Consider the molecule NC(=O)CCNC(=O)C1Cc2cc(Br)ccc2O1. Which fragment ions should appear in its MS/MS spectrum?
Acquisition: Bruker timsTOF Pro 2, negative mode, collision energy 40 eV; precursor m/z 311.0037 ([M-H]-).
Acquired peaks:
peak_mz <- c(78.9196, 194.9441, 196.9609, 221.9562, 239.9672)
height <- c(78, 3, 100, 58, 45)
label <- c("Br-", "C8H4BrO-", "C8H6BrO-", "C9H5BrNO-", "C9H7BrNO2-")
CCS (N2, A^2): 160.1
